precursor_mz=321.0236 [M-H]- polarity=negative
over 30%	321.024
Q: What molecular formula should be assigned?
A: C12H16Cl2N2O2S
Q: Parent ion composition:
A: C12H15Cl2N2O2S-
Q: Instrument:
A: Orbitrap ID-X
Q: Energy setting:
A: 20% (normalized)
